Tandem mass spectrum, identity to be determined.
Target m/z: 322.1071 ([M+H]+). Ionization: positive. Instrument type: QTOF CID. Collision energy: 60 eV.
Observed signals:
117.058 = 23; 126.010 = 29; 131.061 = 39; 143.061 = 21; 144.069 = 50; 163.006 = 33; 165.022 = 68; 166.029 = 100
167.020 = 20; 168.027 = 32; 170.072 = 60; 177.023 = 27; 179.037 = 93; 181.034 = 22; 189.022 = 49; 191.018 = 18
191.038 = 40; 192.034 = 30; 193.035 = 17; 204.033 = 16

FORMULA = C14H16ClN5O2
RDBE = 9
SMILES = CCNC(=O)NC(=O)CNc1cc(Cl)ccc1-n1cccn1
